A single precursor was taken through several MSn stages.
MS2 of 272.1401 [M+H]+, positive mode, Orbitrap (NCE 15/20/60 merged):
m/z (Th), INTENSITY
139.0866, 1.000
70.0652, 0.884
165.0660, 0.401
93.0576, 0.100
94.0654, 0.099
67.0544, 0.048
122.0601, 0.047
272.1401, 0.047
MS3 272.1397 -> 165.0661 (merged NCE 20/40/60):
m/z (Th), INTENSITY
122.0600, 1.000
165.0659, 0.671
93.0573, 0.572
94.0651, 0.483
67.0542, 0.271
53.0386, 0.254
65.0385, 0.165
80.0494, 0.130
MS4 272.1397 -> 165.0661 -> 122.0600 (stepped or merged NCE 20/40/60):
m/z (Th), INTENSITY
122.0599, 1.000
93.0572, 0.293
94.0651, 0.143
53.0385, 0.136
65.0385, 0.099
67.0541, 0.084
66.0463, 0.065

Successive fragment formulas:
C15H18N3O2+ -(C7H9N)-> C8H9N2O2+ -(CHNO)-> C7H8NO+
formula: C15H17N3O2
smiles: Cc1ccc(NC(=O)N2CCCC2c2ccon2)cc1
